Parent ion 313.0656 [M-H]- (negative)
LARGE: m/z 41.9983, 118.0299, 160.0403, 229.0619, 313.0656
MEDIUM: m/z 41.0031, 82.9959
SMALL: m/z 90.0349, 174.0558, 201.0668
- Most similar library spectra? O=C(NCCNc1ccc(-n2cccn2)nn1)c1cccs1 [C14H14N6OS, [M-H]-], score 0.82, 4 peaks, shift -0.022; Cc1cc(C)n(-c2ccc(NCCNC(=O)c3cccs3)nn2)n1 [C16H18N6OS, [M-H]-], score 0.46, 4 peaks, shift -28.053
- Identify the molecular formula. C16H14N2O3S
- Peak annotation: 229.0619 C12H9N2O3-, 201.0668 C11H9N2O2-, 160.0403 C9H6NO2-, 82.9959 C4H3S-, 41.9983 CNO-, 41.0031 C2HO-
- Are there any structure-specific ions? 41.9983 = cyanate
- Does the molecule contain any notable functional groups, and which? amide; benzene ring; thiophene
- Putative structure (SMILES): C(CNC(=O)c1cccs1)Nc1cc(=O)oc2ccccc12
- MS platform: Orbitrap ID-X, MSn scans merged into one pseudo-MS2
- Collision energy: NCE 20/30/40/60 merged
